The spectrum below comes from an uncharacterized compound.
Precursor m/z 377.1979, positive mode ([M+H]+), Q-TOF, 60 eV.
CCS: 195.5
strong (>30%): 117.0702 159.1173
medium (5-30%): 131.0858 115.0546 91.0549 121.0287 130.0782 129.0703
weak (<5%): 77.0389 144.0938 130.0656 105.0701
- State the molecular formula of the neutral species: C22H24N4O2
- Identify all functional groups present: amide; benzene ring
- Top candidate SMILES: CC(NC(=O)CCn1nnc2ccccc2c1=O)c1ccc2c(c1)CCCC2
